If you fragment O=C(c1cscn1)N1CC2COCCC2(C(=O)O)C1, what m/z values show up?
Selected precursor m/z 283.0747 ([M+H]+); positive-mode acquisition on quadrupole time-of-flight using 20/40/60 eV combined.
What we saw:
mass: 83.991,111.986,237.070,283.075
RA: 17,100,55,52
ann: C3H2NS+,C4H2NOS+,C11H13N2O2S+,C12H15N2O4S+
